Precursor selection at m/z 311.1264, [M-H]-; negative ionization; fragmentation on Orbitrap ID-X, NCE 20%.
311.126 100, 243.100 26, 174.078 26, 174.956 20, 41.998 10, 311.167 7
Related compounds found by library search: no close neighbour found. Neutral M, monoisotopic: 312.1335. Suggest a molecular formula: C15H16N6O2. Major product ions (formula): 243.100 C11H11N6O-; 174.078 C8H8N5-; 41.998 CNO-. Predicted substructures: amide; furan; imidazole; pyrimidine. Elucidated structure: Cc1nccn1-c1cc(NCCNC(=O)c2ccco2)ncn1.
